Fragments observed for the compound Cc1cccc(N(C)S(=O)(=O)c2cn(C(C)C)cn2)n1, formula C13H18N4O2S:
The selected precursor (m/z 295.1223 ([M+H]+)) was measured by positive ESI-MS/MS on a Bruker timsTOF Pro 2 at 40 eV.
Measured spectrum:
[92.050,10] = C6H6N+
[93.058,100] = C6H7N+
[94.066,88] = C6H8N+
[109.076,5] = C6H9N2+
[121.077,63] = C7H9N2+
[122.084,81] = C7H10N2+
[130.992,13] = C3H3N2O2S+
[173.039,11] = C6H9N2O2S+
[189.115,2]
